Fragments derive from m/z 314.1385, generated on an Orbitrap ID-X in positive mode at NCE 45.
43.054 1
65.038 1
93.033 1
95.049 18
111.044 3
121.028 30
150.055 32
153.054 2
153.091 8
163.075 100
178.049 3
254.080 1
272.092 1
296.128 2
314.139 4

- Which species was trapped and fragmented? [M+H]+
- What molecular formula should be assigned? C18H19NO4
- Main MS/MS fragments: 163.075 C10H11O2+, 150.055 C8H8NO2+, 121.028 C7H5O2+, 95.049 C6H7O+
- Structure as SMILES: CCCOc1cccc(C(=O)Nc2ccc3c(c2)OCCO3)c1
